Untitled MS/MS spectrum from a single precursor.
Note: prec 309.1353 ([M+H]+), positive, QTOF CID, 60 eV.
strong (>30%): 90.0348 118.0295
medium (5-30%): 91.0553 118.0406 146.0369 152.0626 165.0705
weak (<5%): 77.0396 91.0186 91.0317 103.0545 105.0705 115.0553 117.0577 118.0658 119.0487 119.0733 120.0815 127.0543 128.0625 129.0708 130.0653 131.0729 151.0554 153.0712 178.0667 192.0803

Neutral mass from [M+H]+: 309.1353 - 1.0073 = 308.1280 Da.
Within 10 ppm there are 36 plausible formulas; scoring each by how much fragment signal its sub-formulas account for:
C14H17FN4O3 -1.4 ppm, 93%
C17H16N4O2 +2.3 ppm, 100%
C12H17ClN8 +5.0 ppm, 93%
C10H13FN10O +7.3 ppm, 94%
Assigning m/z 146.0369 as C7H4N3O+ works for C17H16N4O2; the same peak has no subformula in C10H13FN10O.
In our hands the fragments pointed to C17H16N4O2: +2.3 ppm, RDBE 12.
With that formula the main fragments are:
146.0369 C7H4N3O+, loss of C10H13NO
128.0625 C10H8+, loss of C7H9N4O2
119.0487 C8H7O+, loss of C9H10N4O
118.0406 C6H4N3+, loss of C11H13NO2
91.0553 C7H7+, loss of C10H10N4O2; benzyl/tropylium
Substructures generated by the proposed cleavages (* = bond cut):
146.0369 *C(=O)c1ccc2[nH]nnc2c1
118.0406 *c1ccc2[nH]nnc2c1
91.0553 *C(*)c1ccccc1
Compound: O=C(c1ccc2[nH]nnc2c1)N1CCOC(c2ccccc2)C1; Formula: C17H16N4O2
Stereoisomers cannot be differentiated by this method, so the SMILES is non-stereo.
